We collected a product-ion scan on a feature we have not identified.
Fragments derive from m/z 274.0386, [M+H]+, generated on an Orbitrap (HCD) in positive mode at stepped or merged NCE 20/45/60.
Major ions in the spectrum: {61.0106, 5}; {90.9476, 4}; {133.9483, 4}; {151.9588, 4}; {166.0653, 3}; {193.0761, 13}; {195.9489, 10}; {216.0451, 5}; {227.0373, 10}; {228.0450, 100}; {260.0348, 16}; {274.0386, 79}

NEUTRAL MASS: 273.0305
PRECURSOR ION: C13H9ClN3O2+
FRAGMENTS: 228.0450 C13H9ClN2+, 227.0373 C13H8ClN2+, 193.0761 C13H9N2+
NEUTRAL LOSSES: NO2 (a nitro radical) to 228.0450
FORMULA: C13H8ClN3O2
RDBE: 11
GROUPS: nitro; benzene ring; imidazole; aryl chloride
SMILES: n1c(-c2ccc(Cl)cc2)[nH]c2cc([N+](=O)[O-])ccc12
